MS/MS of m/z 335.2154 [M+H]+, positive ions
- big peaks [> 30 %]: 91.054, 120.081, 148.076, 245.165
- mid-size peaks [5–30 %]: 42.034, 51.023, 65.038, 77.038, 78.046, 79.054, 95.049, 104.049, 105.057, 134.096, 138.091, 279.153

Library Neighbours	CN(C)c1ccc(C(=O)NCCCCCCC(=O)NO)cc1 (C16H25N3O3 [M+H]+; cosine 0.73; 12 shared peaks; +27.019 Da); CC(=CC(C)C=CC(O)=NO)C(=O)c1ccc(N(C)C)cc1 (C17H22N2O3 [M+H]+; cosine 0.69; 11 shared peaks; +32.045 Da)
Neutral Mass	334.2079
Candidate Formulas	C19H30N2OS (+0.7 ppm), C16H28F6 (-4.2 ppm), C18H35ClOS (-4.8 ppm); 11 CHNOPSFCl formulas within 5 ppm
Formula	C19H30N2OS
Diagnostic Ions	77.038 = phenyl
Smiles	CN(C)c1cccc(C(=O)N2CCCCC2CSC(C)(C)C)c1
Instrument	Orbitrap ID-X, MSn scans merged into one pseudo-MS2
Collision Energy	NCE 20/30/40/60 merged
